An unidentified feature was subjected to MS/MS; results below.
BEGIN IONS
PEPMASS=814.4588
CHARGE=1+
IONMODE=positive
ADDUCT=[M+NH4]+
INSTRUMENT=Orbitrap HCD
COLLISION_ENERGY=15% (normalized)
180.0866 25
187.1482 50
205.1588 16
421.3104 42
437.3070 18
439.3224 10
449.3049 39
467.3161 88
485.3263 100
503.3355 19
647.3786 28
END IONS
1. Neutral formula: C41H64O15
2. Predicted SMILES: CC1(C=O)CCC2(C(=O)OC3OC(CO)C(O)C(O)C3O)CCC3(C)C(=CCC4C5(C)CC(O)C(OC6OCC(O)C(O)C6O)C(C)(CO)C5CCC43C)C2C1
